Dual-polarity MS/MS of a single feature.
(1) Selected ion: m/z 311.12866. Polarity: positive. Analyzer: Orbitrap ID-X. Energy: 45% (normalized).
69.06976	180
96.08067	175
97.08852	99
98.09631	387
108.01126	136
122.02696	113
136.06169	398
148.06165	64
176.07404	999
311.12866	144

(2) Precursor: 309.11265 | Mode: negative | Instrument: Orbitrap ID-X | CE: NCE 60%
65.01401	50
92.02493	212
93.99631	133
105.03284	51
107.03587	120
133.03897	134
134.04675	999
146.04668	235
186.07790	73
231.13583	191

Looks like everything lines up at 310.1214 from 311.12866 as [M+H]+; 310.1199 from 309.11265 as [M-H]- neutral.
1. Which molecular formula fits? C12H18N6O2S
2. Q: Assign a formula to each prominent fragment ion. from the [M+H]+ precursor, 176.07404 C7H14NO2S+; 136.06169 C5H6N5+; 98.09631 C6H12N+; 96.08067 C6H10N+; 69.06976 C5H9+
3. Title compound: N-[(1-methanesulfonylpiperidin-4-yl)methyl]-1H-pyrazolo[3,4-d]pyrimidin-4-amine
4. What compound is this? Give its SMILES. C1CN(S(C)(=O)=O)CCC1CNc1ncnc2[nH]ncc12
